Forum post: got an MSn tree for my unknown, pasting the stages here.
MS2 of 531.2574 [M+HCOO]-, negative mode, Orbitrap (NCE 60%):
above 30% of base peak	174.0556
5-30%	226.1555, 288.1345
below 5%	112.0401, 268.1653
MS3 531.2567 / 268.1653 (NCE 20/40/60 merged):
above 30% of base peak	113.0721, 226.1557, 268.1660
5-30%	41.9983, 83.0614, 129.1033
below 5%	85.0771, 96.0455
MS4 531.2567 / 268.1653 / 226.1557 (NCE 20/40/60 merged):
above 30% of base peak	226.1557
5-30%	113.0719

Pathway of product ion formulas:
C25H35N6O7-, minus C14H15O5 gives C11H20N6O2-, minus N3 gives C11H20N3O2-
formula: C24H34N6O5
smiles: N(C(=O)C(CC(C)C)NC(C)=O)C(CCCN=C(N)N)C(=O)Nc1ccc2c(C)cc(=O)oc2c1
name: Ac-Leu-Arg-AMC
